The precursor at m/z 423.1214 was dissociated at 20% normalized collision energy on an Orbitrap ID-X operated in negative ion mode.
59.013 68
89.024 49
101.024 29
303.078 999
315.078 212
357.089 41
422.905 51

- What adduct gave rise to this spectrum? [M-H]-
- So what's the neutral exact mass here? 424.1289
- Formulas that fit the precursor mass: C12H21FN8O6S (-0.5 ppm), C21H25ClO7 (-0.5 ppm), C18H16F4N6O2 (+3.7 ppm); 116 CHNOPSFCl formulas within 5 ppm
- What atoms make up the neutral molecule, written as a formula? C21H25ClO7
- Hallmark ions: 59.013 = acetate or sugar cross-ring ion
- Which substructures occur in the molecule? alcohol; benzene ring; aryl chloride
- Name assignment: Dapagliflozin impurity
- Top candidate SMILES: CCOc1ccc(Cc2cc(C3(O)OC(CO)C(O)C(O)C3O)ccc2Cl)cc1
